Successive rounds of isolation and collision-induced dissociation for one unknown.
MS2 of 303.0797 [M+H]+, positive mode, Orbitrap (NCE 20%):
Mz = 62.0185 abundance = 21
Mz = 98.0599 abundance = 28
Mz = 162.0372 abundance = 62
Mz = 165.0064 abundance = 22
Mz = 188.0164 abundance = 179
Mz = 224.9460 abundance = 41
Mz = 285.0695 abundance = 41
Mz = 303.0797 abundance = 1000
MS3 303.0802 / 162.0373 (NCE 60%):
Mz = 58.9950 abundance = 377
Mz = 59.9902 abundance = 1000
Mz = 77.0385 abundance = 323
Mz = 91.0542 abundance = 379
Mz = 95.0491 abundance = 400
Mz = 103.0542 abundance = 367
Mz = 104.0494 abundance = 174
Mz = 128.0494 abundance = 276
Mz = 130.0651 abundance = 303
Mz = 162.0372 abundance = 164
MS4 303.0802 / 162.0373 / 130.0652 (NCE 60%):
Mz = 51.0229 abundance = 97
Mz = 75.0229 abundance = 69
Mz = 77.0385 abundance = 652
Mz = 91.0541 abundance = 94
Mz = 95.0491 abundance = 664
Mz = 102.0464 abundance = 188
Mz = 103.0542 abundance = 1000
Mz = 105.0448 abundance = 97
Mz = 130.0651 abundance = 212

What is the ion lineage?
C15H15N2O3S+, minus C6H7NO3 gives C9H8NS+, minus S gives C9H8N+
FORMULA: C15H14N2O3S
SMILES: c1cccc(-c2cc(C(=O)N3CCC(C(=O)O)C3)sn2)c1
